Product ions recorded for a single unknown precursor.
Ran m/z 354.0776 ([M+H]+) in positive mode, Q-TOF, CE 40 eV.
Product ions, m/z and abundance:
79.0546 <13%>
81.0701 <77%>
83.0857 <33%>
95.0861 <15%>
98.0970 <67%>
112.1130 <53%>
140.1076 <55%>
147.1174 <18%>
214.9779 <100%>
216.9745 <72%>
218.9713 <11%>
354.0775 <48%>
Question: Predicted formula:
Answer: C16H17Cl2N3O2
Question: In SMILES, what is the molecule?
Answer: O=C(Cn1cnc2c(Cl)cc(Cl)cc2c1=O)NC1CCCCC1
